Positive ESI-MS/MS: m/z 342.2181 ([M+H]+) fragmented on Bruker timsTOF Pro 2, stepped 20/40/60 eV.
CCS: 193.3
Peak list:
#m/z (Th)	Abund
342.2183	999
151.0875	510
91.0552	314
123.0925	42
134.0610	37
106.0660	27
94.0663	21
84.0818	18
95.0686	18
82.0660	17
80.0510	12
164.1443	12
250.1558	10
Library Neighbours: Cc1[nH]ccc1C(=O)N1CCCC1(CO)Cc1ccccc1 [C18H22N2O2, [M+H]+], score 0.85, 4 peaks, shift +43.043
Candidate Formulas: C20H27N3O2 (+1.5 ppm), C17H28FN3O3 (-1.9 ppm), C10H25F2N9O2 (+2.6 ppm), C13H32FN5S2 (+7.3 ppm); 29 CHNOPSFCl formulas within 10 ppm
Formula: C20H27N3O2
Precursor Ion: C20H28N3O2+
Fragments: 151.0875 C8H11N2O+, 123.0925 C7H11N2+, 91.0552 C7H7+
Diagnostic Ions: 91.0552 = benzyl/tropylium
Smiles: CC(C)CN(Cc1ccccc1)C(=O)c1cc(C2CCNCC2)no1
